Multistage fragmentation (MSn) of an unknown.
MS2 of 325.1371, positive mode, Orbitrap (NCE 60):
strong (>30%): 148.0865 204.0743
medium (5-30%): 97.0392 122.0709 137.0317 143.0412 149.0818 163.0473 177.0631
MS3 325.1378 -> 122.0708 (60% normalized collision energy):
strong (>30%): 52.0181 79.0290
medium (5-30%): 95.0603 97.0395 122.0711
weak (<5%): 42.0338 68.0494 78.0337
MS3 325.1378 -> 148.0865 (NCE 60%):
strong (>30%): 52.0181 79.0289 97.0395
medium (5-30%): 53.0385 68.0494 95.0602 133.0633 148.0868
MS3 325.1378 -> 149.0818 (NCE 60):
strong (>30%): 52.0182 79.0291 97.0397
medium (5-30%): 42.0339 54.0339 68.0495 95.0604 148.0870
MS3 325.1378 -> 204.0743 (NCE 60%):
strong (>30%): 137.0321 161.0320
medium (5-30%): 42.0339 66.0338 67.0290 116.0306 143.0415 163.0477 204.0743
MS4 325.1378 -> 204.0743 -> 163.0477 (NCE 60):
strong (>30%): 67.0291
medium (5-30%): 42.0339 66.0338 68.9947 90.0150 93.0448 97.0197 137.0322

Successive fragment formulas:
C14H16F3N6+ -(C8H8F3N3)-> C6H8N3+
C14H16F3N6+ -(C6H6F3N3)-> C8H10N3+
C14H16F3N6+ -(C7H7F3N2)-> C7H9N4+
C14H16F3N6+ -(C6H7N3)-> C8H9F3N3+ -(C2H3N)-> C6H6F3N2+
- Selected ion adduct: [M+H]+
- Formula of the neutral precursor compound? C14H15F3N6
- What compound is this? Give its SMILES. c1cnc(N2CCN(c3cc(C(F)(F)F)nc(C)n3)CC2)cn1
